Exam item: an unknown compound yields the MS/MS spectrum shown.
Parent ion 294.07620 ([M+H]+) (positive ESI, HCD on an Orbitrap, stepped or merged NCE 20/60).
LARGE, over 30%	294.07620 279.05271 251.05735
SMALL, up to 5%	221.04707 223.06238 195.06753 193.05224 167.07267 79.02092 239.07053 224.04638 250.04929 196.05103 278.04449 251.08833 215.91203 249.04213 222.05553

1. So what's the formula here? C17H11NO4
2. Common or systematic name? Aristololactam
3. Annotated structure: COc1cccc2c1cc1c3c(cc4c(c32)OCO4)C(=O)N1
4. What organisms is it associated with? Aristolochia debilis, Aristolochia manshuriensis and others
